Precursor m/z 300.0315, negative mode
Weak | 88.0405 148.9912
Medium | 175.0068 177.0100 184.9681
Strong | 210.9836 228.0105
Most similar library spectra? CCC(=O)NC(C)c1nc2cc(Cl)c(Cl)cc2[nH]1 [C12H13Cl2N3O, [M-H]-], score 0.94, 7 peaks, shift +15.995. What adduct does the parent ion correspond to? [M-H]-. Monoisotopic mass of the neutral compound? 301.0385. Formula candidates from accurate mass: C12H13Cl2N3O2 (+1.0 ppm), C6H10F3N7S2 (-1.1 ppm), C9H14Cl2FN3O3 (-2.8 ppm), C10H17ClFNO2S2 (+4.8 ppm), C13H13F2NOS2 (-6.3 ppm); 56 CHNOPSFCl formulas within 10 ppm. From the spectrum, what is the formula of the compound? C12H13Cl2N3O2. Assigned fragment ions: 228.0105 C9H8Cl2N3-, 210.9836 C9H5Cl2N2-, 184.9681 C7H3Cl2N2-, 175.0068 C9H4ClN2-, 148.9912 C7H2ClN2-, 88.0405 C3H6NO2-. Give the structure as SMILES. n1c(C(C)NC(=O)COC)[nH]c2cc(Cl)c(Cl)cc12. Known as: N-[1-(5,6-dichloro-1H-1,3-benzodiazol-2-yl)ethyl]-2-methoxyacetamide. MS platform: Bruker timsTOF Pro 2. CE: 40 eV. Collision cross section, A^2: 166.6.
